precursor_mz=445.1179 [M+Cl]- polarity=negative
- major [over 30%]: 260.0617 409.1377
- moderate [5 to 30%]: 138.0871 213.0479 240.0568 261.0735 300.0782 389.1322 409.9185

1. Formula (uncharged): C18H18F4N6O
2. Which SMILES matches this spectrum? C1CC(c2nc(-c3cccc(F)c3)no2)(C(F)(F)F)CN1Cc1n[nH]c(CC)n1
3. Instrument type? Bruker timsTOF Pro 2
4. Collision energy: stepped 20/40/60 eV
5. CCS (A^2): 193.5
